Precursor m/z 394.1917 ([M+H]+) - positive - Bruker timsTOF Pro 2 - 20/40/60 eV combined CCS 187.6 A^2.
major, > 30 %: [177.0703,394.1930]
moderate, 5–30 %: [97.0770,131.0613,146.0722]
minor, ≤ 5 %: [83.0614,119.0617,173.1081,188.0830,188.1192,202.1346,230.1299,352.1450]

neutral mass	393.1835
formula	C18H27N5O3S
smiles	CC(C)n1c(CNC(=O)CN2CCN(S(C)(=O)=O)CC2)nc2ccccc21
